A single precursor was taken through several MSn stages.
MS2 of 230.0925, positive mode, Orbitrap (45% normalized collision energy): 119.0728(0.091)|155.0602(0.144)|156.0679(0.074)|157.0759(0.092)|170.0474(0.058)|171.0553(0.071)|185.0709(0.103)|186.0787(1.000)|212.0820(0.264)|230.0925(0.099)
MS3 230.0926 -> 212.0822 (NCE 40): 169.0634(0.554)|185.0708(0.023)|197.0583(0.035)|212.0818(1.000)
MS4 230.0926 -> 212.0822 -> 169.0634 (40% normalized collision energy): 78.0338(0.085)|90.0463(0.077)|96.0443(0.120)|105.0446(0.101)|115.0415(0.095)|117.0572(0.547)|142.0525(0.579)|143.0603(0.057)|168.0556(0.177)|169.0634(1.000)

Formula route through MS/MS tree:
C12H12N3O2+ -(H2O)-> C12H10N3O+ -(C2H3O)-> C10H7N3+
1. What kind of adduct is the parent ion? [M+H]+
2. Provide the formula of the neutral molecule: C12H11N3O2
3. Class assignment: Organoheterocyclic compounds > Pyridines and derivatives
4. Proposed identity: (E)-4-Methoxy(2,2'-bipyridine)-6-carboxaldehyde oxime
5. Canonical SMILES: COc1cc(C=NO)nc(-c2ccccn2)c1
6. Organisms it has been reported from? Actinoalloteichus cyanogriseus
